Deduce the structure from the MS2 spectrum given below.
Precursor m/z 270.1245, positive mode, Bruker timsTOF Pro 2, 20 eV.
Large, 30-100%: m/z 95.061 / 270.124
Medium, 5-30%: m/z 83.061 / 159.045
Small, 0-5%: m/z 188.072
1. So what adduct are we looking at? [M+H]+
2. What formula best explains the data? C15H15N3O2
3. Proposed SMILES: Cc1ccc2oc(C(=O)NCc3cnn(C)c3)cc2c1
